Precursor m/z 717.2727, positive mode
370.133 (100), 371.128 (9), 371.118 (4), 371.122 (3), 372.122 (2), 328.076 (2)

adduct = [2M+Na]+
formula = C16H21N5O2S
rdbe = 9
instrument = Bruker timsTOF Pro 2
collision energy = 20 eV
ccs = 258.5
